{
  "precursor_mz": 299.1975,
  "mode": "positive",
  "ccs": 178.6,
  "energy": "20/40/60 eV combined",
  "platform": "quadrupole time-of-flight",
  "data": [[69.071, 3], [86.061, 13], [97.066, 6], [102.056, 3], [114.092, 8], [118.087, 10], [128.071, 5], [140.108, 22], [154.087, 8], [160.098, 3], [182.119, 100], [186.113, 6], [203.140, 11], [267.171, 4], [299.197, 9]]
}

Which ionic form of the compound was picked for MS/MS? [M+H]+. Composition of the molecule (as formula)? C15H26N2O4. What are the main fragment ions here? 203.140 C9H19N2O3+; 186.113 C9H16NO3+; 182.119 C10H16NO2+; 154.087 C8H12NO2+; 140.108 C8H14NO+; 118.087 C5H12NO2+; 114.092 C6H12NO+; 86.061 C4H8NO+. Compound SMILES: COC(=O)CC(C)NC(=O)CC(C)NC(=O)C1CCCC1. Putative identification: methyl 3-[3-(cyclopentylformamido)butanamido]butanoate.
